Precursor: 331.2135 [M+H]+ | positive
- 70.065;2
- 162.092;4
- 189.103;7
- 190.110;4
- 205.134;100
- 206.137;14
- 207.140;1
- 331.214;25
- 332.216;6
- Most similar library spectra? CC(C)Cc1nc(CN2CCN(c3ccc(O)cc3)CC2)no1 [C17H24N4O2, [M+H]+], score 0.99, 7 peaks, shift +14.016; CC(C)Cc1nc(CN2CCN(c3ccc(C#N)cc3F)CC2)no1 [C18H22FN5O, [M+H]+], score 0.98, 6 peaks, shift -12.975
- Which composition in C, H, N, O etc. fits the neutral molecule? C18H26N4O2
- Please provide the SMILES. COc1cccc(N2CCN(Cc3noc(CC(C)C)n3)CC2)c1
- MS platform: Bruker timsTOF Pro 2
- Which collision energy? 20 eV
- Collision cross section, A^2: 187.7
